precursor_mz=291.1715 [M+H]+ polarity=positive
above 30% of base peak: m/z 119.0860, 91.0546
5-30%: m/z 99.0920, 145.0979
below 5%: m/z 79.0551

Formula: C16H22N2O3
Groups: carboxylic acid; amide; tertiary amine; benzene ring; piperazine
Smiles: CC(C)(C(=O)N1CCN(CC(=O)O)CC1)c1ccccc1
Instrument: Bruker timsTOF Pro 2
Collision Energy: 40 eV
